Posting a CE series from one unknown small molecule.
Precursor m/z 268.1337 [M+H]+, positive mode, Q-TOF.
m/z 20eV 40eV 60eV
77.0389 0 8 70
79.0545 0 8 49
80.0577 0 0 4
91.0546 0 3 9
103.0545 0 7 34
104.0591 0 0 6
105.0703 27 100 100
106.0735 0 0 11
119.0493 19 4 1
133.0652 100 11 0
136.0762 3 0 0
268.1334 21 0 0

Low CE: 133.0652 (C9H9O+) most intense. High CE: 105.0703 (C8H9+) most intense.
1. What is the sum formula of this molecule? C17H17NO2
2. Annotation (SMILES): O=C(NCc1ccc2c(c1)COC2)c1ccccc1C
